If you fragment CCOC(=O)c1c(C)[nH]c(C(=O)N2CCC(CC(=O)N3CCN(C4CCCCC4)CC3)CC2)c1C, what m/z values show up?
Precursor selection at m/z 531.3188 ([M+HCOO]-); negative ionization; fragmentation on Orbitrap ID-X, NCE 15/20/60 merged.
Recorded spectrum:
124.076:3 (C7H10NO-) / 137.071:7 (C7H9N2O-) / 163.087:13 (C9H11N2O-)
166.086:4 (C9H12NO2-) / 209.092:11 (C10H13N2O3-) / 235.108:57 (C12H15N2O3-)
245.129:16 (C14H17N2O2-) / 273.124:4 (C15H17N2O3-) / 317.150:81 (C17H21N2O4-)
329.197:2 / 413.292:18 (C24H37N4O2-) / 485.313:100
